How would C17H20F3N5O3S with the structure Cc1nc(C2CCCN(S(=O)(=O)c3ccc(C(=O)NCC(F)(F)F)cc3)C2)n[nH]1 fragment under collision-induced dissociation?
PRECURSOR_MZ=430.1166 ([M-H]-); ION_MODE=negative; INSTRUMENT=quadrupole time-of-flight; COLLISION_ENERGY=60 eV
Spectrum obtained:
76.0009 (34) <C2F2N->
77.0397 (26) <C6H5->
92.0503 (30) <C6H6N->
95.0489 (28)
103.9955 (85) <C3F2NO->
130.0299 (28) <C8H4NO->
136.0878 (30) <C7H10N3->
141.0019 (93) <C6H5O2S->
149.0280 (32)
156.0124 (55) <C6H6NO2S->
158.0254 (38)
165.1149 (38) <C8H13N4->
178.0303 (38)
201.0411 (53)
202.0487 (100) <C9H7F3NO->
218.0438 (43)
